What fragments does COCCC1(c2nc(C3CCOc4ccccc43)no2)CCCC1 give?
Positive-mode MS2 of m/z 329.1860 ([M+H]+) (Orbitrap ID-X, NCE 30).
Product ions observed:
picco 95.086 int. 945; picco 105.070 int. 110; picco 120.044 int. 42; picco 122.096 int. 42; picco 127.112 int. 120; picco 130.065 int. 46; picco 133.065 int. 1000; picco 140.107 int. 90; picco 158.060 int. 266; picco 187.087 int. 55; picco 297.160 int. 144; picco 329.187 int. 73
